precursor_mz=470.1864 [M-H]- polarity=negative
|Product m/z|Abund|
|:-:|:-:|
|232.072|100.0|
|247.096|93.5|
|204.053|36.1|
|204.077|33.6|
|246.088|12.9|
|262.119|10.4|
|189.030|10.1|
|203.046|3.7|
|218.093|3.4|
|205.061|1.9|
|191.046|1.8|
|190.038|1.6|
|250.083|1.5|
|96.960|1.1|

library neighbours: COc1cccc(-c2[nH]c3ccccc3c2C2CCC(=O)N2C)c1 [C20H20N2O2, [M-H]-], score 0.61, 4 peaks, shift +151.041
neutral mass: 471.1940
candidate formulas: C21H37ClF2NO2PS (-0.5 ppm), C23H29N5O4S (-0.7 ppm), C25H30ClN3O4 (+2.5 ppm), C18H33NO13 (-3.2 ppm), C16H33ClF3N3O7 (-4.7 ppm); 108 CHNOPSFCl formulas within 5 ppm
formula: C23H29N5O4S
precursor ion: C23H28N5O4S-
fragments: 262.119 C13H16N3O3-, 246.088 C12H12N3O3-, 232.072 C11H10N3O3-, 203.046 C10H7N2O3-, 189.030 C9H5N2O3-
smiles: CCN(Cc1nc2cc(OC)c(OC)cc2c(=O)[nH]1)C(=O)NCCN1CCc2sccc2C1
instrument: Orbitrap ID-X
collision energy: 60% (normalized)
